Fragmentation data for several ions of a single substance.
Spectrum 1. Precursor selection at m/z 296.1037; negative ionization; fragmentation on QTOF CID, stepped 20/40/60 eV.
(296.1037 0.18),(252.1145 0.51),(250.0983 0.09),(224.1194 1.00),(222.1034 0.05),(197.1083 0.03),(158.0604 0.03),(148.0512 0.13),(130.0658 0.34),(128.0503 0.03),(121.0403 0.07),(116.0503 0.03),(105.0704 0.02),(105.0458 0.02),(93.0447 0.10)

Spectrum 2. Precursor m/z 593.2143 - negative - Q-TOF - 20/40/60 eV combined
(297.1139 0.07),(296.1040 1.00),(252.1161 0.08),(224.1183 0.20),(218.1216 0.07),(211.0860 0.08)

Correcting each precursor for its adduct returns 297.1110 from 296.1037 as [M-H]-; 297.1108 from 593.2143 as [2M-H]-.
FORMULA: C16H15N3O3
FRAGMENTS: from the [2M-H]- precursor, 296.1040 C16H14N3O3-; 252.1161 C15H14N3O-; 224.1183 C14H14N3-; 211.0860 C13H11N2O-
SMILES: Cc1cnc(C(=O)N2Cc3ccccc3CC2C(=O)O)cn1
